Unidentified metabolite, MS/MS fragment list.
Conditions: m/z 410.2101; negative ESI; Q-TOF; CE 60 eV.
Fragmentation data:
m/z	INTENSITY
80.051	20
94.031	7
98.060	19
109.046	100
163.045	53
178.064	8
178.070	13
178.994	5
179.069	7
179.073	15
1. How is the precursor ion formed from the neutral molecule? [M+HCOO]-
2. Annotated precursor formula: C20H29FN3O5-
3. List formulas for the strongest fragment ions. 163.045 C9H6FNO-, 109.046 C7H6F-, 98.060 C5H8NO-, 80.051 C5H6N-
4. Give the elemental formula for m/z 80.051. C5H6N-
5. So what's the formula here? C19H28FN3O3
6. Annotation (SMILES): Cc1ccc(C(C)NC(=O)N2CCCC(O)(CC(=O)N(C)C)C2)cc1F
